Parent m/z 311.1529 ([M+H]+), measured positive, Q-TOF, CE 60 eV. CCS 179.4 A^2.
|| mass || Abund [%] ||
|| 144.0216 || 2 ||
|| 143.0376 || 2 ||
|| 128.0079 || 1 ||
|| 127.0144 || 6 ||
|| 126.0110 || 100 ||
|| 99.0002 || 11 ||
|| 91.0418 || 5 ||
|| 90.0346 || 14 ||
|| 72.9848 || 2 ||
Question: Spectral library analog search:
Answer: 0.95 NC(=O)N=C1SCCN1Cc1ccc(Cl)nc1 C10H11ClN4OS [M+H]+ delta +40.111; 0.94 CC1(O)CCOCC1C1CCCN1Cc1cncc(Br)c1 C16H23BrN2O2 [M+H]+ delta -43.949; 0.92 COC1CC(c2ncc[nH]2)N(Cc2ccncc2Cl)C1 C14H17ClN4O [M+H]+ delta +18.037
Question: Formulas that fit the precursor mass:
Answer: C9H23ClN8S (+0.4 ppm), C16H23ClN2O2 (+2.6 ppm), C15H28Cl2O2 (-3.3 ppm), C11H23FN4O3S (-6.0 ppm), C12H27N2O3PS (-7.7 ppm); 30 CHNOPSFCl formulas within 10 ppm
Question: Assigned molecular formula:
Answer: C16H23ClN2O2
Question: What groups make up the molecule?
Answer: amide, pyridine, aryl chloride
Question: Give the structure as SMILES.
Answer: CCC(OC1CCCCC1)C(=O)NCc1ccc(Cl)cn1
Question: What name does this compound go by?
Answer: N-[(5-chloropyridin-2-yl)methyl]-2-(cyclohexyloxy)butanamide
